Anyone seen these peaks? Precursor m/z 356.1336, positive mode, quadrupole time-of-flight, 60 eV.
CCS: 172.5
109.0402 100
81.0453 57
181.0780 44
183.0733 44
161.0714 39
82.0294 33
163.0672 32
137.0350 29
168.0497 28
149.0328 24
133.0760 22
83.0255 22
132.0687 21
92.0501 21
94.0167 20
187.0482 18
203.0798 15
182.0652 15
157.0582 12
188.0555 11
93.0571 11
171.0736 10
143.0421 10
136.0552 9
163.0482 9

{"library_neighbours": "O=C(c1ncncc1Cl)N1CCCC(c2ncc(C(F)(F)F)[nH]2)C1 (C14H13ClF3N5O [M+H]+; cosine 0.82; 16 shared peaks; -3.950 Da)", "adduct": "[M+H]+", "formula": "C15H16F3N5O2", "precursor_ion": "C15H17F3N5O2+", "groups": "amide; methoxy; piperidine; imidazole; trifluoromethyl", "smiles": "COc1ccc(C(=O)N2CCCC(c3ncc(C(F)(F)F)[nH]3)C2)nn1", "name": "3-methoxy-6-{3-[5-(trifluoromethyl)-1H-imidazol-2-yl]piperidine-1-carbonyl}pyridazine"}
